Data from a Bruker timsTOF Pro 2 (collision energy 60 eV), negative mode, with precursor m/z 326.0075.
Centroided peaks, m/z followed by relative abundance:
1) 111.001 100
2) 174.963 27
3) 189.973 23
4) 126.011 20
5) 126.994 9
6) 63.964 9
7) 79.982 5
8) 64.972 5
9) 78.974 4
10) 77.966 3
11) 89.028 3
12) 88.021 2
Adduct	[M-H]-
Neutral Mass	327.0144
Formula	C11H12ClF2NO4S
Rdbe	5
Groups	carboxylic acid, sulfonamide, benzene ring, aryl chloride
Smiles	CCC(F)(F)CNS(=O)(=O)c1ccc(C(=O)O)cc1Cl
